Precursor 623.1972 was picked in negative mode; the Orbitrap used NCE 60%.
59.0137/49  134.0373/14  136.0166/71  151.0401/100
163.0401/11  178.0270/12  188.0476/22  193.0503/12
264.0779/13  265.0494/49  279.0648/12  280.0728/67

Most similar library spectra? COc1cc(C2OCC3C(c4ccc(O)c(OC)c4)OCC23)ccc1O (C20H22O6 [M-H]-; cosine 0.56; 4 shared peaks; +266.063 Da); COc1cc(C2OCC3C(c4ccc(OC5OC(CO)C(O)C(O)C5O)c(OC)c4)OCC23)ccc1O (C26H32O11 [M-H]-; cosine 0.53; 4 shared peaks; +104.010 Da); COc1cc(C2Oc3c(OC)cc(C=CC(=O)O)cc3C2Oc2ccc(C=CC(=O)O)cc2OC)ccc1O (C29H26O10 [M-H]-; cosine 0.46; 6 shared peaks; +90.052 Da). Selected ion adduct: [M+HCOO]-. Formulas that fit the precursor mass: C28H34O13 (-1.6 ppm), C19H36F2N6O8S2 (-2.4 ppm), C27H38Cl2F6S (+2.5 ppm), C23H37Cl2F4N4O2P (+3.9 ppm), C23H44Cl2N2O6S2 (-4.8 ppm); 342 CHNOPSFCl formulas within 5 ppm. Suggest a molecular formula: C28H34O13. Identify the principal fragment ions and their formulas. 151.0401 C8H7O3-; 136.0166 C7H4O3-; 59.0137 C2H3O2-. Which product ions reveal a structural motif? 59.0137 = acetate or sugar cross-ring ion. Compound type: Lignans, neolignans and related compounds / Lignan glycosides. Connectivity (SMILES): COc1cc(C2OCC3(OC(C)=O)C(c4ccc(OC5OC(CO)C(O)C(O)C5O)c(OC)c4)OCC23)ccc1O. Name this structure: 8-Hydroxypinoresinol-acetat. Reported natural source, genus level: Olea.
